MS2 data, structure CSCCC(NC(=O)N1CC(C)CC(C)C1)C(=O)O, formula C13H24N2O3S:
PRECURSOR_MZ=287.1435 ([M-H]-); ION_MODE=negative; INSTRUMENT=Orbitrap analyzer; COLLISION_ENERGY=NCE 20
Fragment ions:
strong (>30%): 174.022
medium (5-30%): 46.995 126.019
weak (<5%): 131.016 287.142
